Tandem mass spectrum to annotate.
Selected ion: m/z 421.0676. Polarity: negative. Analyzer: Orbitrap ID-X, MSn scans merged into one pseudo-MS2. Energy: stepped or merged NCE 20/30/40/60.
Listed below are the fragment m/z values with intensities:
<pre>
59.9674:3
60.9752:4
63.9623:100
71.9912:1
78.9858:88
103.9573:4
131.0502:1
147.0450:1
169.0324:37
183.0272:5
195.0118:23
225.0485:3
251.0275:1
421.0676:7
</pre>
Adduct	[M-H]-
Formula	C22H18N2O3S2
Rdbe	15
Smiles	Cc1ccc(S(=O)(=O)CC(=O)Nc2nc(-c3ccc4ccccc4c3)cs2)cc1
